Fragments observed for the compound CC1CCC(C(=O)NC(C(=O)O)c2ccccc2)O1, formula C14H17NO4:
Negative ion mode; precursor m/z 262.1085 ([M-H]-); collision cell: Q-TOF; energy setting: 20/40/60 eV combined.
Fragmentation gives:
176.0725/100[C10H10NO2-] 218.1191/72[C13H16NO2-] 200.1093/32[C13H14NO-] 162.0560/11[C9H8NO2-] 77.0392/11[C6H5-] 132.0451/5[C8H6NO-]
